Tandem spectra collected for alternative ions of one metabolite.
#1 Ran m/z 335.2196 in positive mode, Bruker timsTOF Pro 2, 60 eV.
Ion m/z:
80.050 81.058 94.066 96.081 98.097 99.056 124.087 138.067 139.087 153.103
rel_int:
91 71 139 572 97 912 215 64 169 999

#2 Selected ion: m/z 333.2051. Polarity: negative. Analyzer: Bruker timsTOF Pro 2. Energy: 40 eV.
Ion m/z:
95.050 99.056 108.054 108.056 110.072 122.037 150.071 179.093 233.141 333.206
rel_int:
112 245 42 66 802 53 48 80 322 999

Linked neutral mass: 334.2123 from 335.2196 as [M+H]+; 334.2124 from 333.2051 as [M-H]-
FORMULA: C16H26N6O2
FRAGMENTS: from the [M+H]+ precursor, 153.103 C8H13N2O+, 139.087 C7H11N2O+, 124.087 C6H10N3+, 99.056 C4H7N2O+, 96.081 C6H10N+
SMILES: Cc1cc(NC(=O)CN2CCC(N3CCN(C)C3=O)CC2)n(C)n1
